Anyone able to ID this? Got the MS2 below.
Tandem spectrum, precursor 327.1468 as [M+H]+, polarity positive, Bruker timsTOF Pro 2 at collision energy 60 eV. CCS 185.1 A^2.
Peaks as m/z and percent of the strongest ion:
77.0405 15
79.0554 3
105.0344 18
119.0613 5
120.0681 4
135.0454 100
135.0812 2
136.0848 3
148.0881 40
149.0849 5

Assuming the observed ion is [M+H]+, M is 327.1468 - 1.0073 = 326.1395 Da.
Q: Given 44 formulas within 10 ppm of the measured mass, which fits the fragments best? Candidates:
C15H23N2O4P -0.1 ppm, 100%
C16H23ClN2O3 -0.6 ppm, 100%
C14H19FN4O4 +1.5 ppm, 100%
C17H18N4O3 +5.0 ppm, 100%
C14H22N4O3S -5.3 ppm, 100%
Candidate C17H18N4O3 preferred (+5.0 ppm, RDBE 11); candidates such as C15H23N2O4P achieve the same coverage only with more heteroatom kinds.
Peak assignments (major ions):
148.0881 C8H10N3+, loss of C9H9NO3
135.0454 C8H7O2+, loss of C9H12N4O; methylenedioxybenzyl or methoxybenzoyl
119.0613 C7H7N2+, loss of C10H12N2O3
105.0344 C7H5O+, loss of C10H14N4O2
77.0405 C6H5+, loss of C11H14N4O3; phenyl
Annotated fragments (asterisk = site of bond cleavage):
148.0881 *CN1CCc2cncnc2C1
135.0454 *Cc1ccc2c(c1)OCO2
119.0613 *CCc1cncnc1C*
In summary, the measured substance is O=C(CN1CCc2cncnc2C1)NCc1ccc2c(c1)OCO2, of composition C17H18N4O3.
